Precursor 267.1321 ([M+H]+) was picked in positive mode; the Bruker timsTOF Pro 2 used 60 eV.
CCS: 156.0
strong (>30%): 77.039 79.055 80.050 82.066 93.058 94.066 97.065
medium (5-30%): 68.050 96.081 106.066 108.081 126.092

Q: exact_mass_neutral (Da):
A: 266.1242
Q: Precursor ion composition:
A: C11H18F3N2O2+
Q: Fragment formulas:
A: 106.066 C7H8N+; 97.065 C6H9O+; 96.081 C6H10N+; 82.066 C5H8N+; 68.050 C4H6N+
Q: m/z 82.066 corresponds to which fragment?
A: C5H8N+
Q: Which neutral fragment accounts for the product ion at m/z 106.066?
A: C4H10F3NO2
Q: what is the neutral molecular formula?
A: C11H17F3N2O2
Q: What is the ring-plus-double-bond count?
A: 3
Q: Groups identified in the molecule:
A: amide, secondary amine, pyrrolidine, trifluoromethyl
Q: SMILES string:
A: O=C(NCCC(F)(F)F)C12CNCC1CCOC2
